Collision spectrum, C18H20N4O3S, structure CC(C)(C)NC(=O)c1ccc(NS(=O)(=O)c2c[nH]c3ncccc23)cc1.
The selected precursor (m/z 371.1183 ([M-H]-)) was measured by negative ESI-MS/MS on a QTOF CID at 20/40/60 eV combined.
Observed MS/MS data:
371.1189  100%
117.0458  51%
116.0381  16%
189.1034  13%
179.9999  8%
132.0330  7%
190.1113  5%
307.1559  3%
115.0304  3%
90.0351  2%
CCS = 179.9
